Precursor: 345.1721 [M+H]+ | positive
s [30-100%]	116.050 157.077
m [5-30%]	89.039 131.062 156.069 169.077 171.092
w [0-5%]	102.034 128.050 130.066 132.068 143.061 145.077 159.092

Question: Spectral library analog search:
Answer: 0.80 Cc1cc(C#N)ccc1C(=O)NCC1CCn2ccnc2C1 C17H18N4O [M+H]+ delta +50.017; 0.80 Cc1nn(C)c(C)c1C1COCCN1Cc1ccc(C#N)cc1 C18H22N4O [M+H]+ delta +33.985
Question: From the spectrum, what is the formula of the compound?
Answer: C21H20N4O
Question: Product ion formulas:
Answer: 171.092 C11H11N2+; 169.077 C11H9N2+; 157.077 C10H9N2+; 156.069 C10H8N2+; 132.068 C8H8N2+; 131.062 C8H7N2+; 116.050 C8H6N+; 89.039 C7H5+
Question: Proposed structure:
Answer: O=C(Cn1c(C2CC2)nc2ccccc21)N(C)Cc1ccc(C#N)cc1
Question: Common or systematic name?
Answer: N-[(4-cyanophenyl)methyl]-2-(2-cyclopropyl-1H-1,3-benzodiazol-1-yl)-N-methylacetamide
Question: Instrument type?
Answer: Bruker timsTOF Pro 2
Question: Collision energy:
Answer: 60 eV
Question: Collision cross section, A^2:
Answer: 188.0
